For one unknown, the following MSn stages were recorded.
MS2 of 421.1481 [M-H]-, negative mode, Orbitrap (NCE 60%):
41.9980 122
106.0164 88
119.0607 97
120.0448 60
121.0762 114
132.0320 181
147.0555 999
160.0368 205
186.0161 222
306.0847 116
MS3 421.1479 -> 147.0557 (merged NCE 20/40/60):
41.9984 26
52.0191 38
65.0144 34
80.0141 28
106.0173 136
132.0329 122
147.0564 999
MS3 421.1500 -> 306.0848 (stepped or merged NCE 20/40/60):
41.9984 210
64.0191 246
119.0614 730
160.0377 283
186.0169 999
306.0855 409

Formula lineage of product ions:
C20H20F3N4O3- -(C12H13F3N2O2)-> C8H7N2O-
- Give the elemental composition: C20H21F3N4O3
- Molecular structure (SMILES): O=C(Cn1nc(C(=O)N2CCOCC2)cc1C1CC1)Nc1cccc(C(F)(F)F)c1
